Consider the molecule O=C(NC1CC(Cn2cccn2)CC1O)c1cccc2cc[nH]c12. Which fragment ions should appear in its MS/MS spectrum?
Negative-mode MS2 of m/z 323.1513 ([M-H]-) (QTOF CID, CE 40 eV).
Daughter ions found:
159.0563 100 C9H7N2O-
141.0455 64 C9H5N2-
116.0501 45 C8H6N-
323.1520 32 C18H19N4O2-
321.1356 17
305.1414 15 C18H17N4O-
67.0306 14 C3H3N2-
253.0985 8
237.1037 8 C15H13N2O-
160.0409 7
144.0455 6 C9H6NO-
255.1142 6 C15H15N2O2-
171.0555 4 C10H7N2O-
114.0339 3 C8H4N-
235.0882 3
Collision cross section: 181.4
